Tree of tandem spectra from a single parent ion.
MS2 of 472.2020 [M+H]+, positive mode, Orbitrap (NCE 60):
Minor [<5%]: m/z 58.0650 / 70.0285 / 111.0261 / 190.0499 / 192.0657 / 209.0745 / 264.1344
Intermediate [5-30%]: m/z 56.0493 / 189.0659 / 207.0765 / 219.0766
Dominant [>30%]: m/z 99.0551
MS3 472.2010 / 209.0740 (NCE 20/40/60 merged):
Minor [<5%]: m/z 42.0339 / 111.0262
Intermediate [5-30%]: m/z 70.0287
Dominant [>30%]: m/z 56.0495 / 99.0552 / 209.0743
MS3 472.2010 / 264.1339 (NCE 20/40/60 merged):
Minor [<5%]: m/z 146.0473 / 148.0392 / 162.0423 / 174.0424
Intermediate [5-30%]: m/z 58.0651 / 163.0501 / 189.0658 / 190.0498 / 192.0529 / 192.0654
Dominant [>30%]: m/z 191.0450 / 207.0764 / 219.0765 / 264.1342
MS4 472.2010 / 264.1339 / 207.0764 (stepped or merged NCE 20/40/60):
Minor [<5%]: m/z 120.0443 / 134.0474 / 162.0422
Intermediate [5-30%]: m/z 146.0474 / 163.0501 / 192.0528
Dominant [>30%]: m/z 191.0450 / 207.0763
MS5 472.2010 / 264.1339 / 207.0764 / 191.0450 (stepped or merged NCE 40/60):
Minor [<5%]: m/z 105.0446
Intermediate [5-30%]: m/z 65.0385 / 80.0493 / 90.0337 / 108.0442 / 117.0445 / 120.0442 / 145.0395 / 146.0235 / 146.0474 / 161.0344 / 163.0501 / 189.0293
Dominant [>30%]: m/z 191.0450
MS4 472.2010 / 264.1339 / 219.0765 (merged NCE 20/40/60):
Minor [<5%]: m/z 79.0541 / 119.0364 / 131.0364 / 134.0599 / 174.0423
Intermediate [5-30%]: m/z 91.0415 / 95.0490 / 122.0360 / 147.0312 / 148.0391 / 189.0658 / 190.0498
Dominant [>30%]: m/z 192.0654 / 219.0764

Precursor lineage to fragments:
C23H30N5O4S+, minus C13H17N3O3 gives C10H13N2OS+
C23H30N5O4S+, minus C10H12N2OS gives C13H18N3O3+, minus C3H7N gives C10H11N2O3+, minus CH4 gives C9H7N2O3+
C23H30N5O4S+, minus C10H12N2OS gives C13H18N3O3+, minus C2H7N gives C11H11N2O3+
Neutral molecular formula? C23H29N5O4S
Proposed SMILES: c1c(OC)c(OC)cc2c(=O)[nH]c(CN(CC)C(=O)NCCN3CCc4sccc4C3)nc12
